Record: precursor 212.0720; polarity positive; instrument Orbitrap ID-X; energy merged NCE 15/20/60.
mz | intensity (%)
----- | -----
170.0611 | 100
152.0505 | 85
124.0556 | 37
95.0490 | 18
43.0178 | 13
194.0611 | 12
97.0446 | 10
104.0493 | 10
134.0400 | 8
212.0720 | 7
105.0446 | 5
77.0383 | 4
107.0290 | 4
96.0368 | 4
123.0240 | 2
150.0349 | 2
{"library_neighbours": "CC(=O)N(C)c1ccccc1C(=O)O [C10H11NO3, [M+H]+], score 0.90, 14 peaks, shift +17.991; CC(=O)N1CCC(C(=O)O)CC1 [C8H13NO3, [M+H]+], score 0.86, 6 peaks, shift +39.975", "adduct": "[M+H]+", "candidate_formulas": "C10H10FNO3 (+1.2 ppm), C7H15Cl2N3 (+2.0 ppm), C8H12F3NS (+2.2 ppm), C6H9N7S (+3.4 ppm), C7H11F2NO4 (-4.2 ppm)", "formula": "C10H10FNO3", "precursor_ion": "C10H11FNO3+", "neutral_losses": "C2H2O (ketene) to 170.0611", "groups": "carboxylic acid, amide, benzene ring, aryl fluoride", "smiles": "CC(=O)N(C)c1c(F)cccc1C(=O)O"}
